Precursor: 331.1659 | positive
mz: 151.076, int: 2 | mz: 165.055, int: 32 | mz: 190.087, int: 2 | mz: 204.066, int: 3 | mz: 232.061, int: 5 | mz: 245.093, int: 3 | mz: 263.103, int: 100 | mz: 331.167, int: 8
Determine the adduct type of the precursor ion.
[M+H]+
Monoisotopic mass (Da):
330.1580
Neutral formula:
C18H22N2O4
Peak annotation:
263.103 C13H15N2O4+, 232.061 C12H10NO4+, 204.066 C11H10NO3+
Give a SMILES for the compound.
COc1ccc(OC)c(-c2cc(C(=O)N(C)C(C)C3CC3)no2)c1
MS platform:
Bruker timsTOF Pro 2
Collision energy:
20 eV
Collision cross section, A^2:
260.9
